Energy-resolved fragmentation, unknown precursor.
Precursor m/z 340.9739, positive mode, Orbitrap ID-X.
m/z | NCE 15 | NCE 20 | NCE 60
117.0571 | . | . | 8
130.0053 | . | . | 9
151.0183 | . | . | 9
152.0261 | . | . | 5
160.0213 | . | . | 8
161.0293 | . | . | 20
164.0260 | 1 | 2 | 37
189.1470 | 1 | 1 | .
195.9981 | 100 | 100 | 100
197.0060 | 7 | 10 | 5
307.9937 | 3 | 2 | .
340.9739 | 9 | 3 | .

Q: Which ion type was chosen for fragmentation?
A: [M+H]+
Q: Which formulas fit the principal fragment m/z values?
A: 197.0060 C9H8ClNS+; 195.9981 C9H7ClNS+; 161.0293 C9H7NS+
Q: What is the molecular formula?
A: C14H10Cl2N2S2
Q: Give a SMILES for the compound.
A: Clc1ccc(SCC#CCSc2ccc(Cl)cn2)nc1
